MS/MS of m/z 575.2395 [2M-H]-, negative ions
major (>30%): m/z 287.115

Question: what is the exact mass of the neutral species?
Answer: 288.1222
Question: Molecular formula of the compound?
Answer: C14H16N4O3
Question: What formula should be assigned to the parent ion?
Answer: C28H31N8O6-
Question: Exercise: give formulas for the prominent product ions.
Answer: 287.115 C14H15N4O3-
Question: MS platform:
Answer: Bruker timsTOF Pro 2
Question: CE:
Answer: 20 eV
Question: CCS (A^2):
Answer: 223.1
